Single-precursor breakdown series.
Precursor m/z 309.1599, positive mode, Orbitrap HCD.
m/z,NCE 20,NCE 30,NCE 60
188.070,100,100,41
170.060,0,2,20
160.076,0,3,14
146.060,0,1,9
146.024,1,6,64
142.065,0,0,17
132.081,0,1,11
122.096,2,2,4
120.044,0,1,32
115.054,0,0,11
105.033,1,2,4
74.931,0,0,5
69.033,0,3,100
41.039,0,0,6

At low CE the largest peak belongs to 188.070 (C11H10NO2+); by high CE, 69.033 (C4H5O+) is largest.
Question: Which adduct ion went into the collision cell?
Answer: [M+H]+
Question: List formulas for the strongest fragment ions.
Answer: 188.070 C11H10NO2+, 170.060 C11H8NO+, 160.076 C10H10NO+, 146.024 C8H4NO2+, 142.065 C10H8N+, 132.081 C9H10N+, 120.044 C7H6NO+, 69.033 C4H5O+
Question: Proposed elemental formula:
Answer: C19H20N2O2
Question: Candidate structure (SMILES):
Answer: Cc1ccc(NC(=O)c2ccccc2NC(=O)C2CC2)cc1C
